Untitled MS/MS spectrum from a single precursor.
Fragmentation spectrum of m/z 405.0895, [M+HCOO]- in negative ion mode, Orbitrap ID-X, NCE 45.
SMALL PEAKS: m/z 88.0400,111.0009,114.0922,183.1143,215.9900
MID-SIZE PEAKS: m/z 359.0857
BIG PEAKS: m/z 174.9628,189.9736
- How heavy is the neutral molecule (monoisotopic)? 360.0911
- What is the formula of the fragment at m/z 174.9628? C6H4ClO2S-
- Assigned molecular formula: C15H21ClN2O4S
- Structural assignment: CC(NS(=O)(=O)c1ccc(Cl)cc1)C(=O)NCC1(O)CCCC1
